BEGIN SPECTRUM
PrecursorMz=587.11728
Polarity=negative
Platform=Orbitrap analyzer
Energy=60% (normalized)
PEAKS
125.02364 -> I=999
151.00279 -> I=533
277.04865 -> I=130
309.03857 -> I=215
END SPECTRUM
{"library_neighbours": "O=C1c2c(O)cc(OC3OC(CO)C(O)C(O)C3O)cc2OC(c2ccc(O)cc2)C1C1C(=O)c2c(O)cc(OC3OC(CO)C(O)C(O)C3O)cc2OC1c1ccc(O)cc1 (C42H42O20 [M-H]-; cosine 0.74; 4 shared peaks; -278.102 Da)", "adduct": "[M+HCOO]-", "formula": "C30H22O10", "class": "Flavonoids / Biflavonoids and polyflavonoids", "np_class": "Shikimates and Phenylpropanoids > Flavonoids", "smiles": "c1(O)cc(O)cc2c1C(=O)C(C1C(=O)c3c(O)cc(O)cc3OC1c1ccc(O)cc1)C(c1ccc(O)cc1)O2", "reported_from": "Stellera chamaejasme, Wikstroemia sikokiana and others"}
